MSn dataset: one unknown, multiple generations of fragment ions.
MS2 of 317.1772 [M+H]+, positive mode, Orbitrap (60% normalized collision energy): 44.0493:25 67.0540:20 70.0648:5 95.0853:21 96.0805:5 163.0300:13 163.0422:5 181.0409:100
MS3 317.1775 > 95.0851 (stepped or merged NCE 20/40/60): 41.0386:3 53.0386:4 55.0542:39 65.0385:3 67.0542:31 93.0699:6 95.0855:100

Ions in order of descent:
C17H22FN4O+ -(C10H11FN4O)-> C7H11+
Question: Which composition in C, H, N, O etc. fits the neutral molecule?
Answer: C17H21FN4O
Question: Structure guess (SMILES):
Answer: CN1CCC2(CCCN2C(=O)c2cc(F)cc3[nH]cnc23)CC1
